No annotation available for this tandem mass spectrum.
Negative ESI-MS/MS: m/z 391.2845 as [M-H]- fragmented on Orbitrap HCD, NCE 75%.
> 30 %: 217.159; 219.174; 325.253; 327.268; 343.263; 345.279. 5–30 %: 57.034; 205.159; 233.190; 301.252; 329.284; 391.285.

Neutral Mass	392.2927
Precursor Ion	C24H39O4-
Fragments	345.279 C23H37O2-, 327.268 C23H35O-, 325.253 C23H33O-, 219.174 C15H23O-, 217.159 C15H21O-
Neutral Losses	CH2O2 (formic acid (or H2O + CO)) to 345.279
Formula	C24H40O4
Rdbe	5
Class	Lipids and lipid-like molecules / Steroids and steroid derivatives
Groups	carboxylic acid, alcohol, steroid-type tetracycle
Smiles	C(CC(C)C1CCC2C3C(O)CC4CCCCC4(C)C3CC(O)C12C)C(=O)O
Name	Isodeoxycholic acid
